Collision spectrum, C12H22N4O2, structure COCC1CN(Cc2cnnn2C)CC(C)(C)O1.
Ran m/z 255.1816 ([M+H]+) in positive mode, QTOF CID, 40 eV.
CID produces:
84.0815 285 "C5H10N+"
85.0891 209 "C5H11N+"
96.0565 177 "C4H6N3+"
98.0972 432 "C6H12N+"
114.0922 118 "C6H12NO+"
127.1001 98 "C5H11N4+"
140.1079 137 "C8H14NO+"
172.1340 1000 "C9H18NO2+"
